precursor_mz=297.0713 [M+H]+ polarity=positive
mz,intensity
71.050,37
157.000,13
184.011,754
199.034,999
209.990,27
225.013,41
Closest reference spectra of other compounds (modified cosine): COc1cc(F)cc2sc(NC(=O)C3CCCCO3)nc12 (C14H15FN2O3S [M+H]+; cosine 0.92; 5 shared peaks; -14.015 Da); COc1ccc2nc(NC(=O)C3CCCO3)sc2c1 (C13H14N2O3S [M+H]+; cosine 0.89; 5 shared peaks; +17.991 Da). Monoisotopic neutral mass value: 296.0631. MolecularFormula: C13H13FN2O3S. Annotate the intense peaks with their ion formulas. 225.013 C9H6FN2O2S+; 199.034 C8H8FN2OS+; 184.011 C7H5FN2OS+. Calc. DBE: 8. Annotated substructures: amide; methoxy; benzene ring; thiazole; aryl fluoride. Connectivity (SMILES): COc1cc(F)cc2sc(NC(=O)C3CCCO3)nc12. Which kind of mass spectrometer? Bruker timsTOF Pro 2. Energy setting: 40 eV. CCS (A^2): 162.4.
